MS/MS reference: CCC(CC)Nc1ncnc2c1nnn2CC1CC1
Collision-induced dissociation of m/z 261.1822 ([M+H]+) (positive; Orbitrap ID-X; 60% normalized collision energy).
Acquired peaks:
Ion m/z,Rel. Int.,Ion
41.038,10,C3H5+
43.054,11,C3H7+
53.038,8,C4H5+
55.029,50,
55.054,74,C4H7+
67.029,7,
82.040,48,
92.024,6,
92.049,3,
109.051,89,
137.057,100,C4H5N6+
176.118,7,
